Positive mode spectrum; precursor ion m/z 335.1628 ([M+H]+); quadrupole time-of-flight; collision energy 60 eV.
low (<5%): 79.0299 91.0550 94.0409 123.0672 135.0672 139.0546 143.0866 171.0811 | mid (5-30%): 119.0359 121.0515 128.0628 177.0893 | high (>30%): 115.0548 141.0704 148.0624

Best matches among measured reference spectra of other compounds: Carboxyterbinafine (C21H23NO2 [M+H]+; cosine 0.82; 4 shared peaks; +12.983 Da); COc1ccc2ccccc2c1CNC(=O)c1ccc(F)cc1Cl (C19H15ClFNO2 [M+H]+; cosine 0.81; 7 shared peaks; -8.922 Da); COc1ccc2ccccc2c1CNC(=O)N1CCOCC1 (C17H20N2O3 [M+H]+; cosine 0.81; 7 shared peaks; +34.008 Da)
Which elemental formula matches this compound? C18H18N6O
Main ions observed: 177.0893 C7H9N6+, 148.0624 C6H6N5+, 141.0704 C11H9+, 119.0359 C5H3N4+, 115.0548 C9H7+
Structure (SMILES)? COc1ccc2ccccc2c1CNc1nc(N)c2cnn(C)c2n1
